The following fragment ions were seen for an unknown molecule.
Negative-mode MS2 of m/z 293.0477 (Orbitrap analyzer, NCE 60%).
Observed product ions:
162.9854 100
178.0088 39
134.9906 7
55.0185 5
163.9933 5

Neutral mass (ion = [M-H]-): 293.0477 + 1.0073 = 294.0550 Da.
formula_candidates=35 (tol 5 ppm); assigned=C14H14O5S; error=-4.1 ppm; rdbe=8
Major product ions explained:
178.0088 C9H6O2S-, loss of C5H7O3
55.0185 C3H3O-, loss of C11H10O4S
What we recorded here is MSA-2, with formula C14H14O5S and SMILES COc1cc2cc(C(=O)CCC(=O)O)sc2cc1OC.
Likely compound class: Organoheterocyclic compounds > Benzothiophenes > 1-benzothiophenes
